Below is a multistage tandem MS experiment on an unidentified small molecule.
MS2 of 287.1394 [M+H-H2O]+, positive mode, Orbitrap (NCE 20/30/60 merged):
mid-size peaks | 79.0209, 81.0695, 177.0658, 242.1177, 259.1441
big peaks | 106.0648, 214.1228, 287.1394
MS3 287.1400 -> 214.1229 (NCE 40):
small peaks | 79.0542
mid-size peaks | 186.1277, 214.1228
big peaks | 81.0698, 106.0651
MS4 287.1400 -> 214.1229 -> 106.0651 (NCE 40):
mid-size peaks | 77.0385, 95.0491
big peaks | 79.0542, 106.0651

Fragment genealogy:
C16H19N2O3+ -(C2H3NO2)-> C14H16NO+ -(C7H8O)-> C7H8N+
Question: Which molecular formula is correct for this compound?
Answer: C16H20N2O4
Question: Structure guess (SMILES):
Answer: NC(=O)Cc1ccc(NC(=O)C2CCCC(C(=O)O)C2)cc1
